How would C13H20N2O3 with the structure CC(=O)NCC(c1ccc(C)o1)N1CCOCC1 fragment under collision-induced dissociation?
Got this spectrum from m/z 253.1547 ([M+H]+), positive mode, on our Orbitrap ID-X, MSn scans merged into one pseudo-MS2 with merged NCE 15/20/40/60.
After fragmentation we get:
Strong: 82.065,124.076,166.086. Medium: 43.018,79.054,81.033,95.049,106.065.
